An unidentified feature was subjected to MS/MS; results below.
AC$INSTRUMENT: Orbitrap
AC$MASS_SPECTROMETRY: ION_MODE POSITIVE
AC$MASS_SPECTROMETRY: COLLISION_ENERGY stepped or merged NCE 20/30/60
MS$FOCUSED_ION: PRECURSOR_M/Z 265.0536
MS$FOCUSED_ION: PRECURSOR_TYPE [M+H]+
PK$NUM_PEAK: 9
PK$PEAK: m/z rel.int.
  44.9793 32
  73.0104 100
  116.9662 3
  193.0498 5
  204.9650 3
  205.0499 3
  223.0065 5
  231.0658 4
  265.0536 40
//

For [M+H]+ the neutral molecule weighs 265.0536 - 1.0073 = 264.0463.
The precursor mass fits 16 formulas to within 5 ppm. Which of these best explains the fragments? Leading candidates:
C8H15F3O2S2 -0.9 ppm, 85%
C5H14ClFN4O3S +1.5 ppm, 93%
C14H8N4S -2.4 ppm, 85%
C13H12O4S +2.6 ppm, 96%
C11H14F2OS2 +3.4 ppm, 96%
Parsimony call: C13H12O4S (+2.6 ppm, RDBE 8) beats C11H14F2OS2, which covers the fragments equally but needs more heteroatom kinds.
Diagnostic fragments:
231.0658 C13H11O4+, loss of hydrogen sulfide (H2S)
205.0499 C11H9O4+, loss of C2H4S
193.0498 C10H9O4+, loss of C3H4S
73.0104 C3H5S+, loss of C10H8O4
44.9793 CHS+, loss of C12H12O4
Structure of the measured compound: HSP27 inhibitor J2, C13H12O4S, Cc1cc(=O)c2c(O)cc(OCC3CS3)cc2o1.
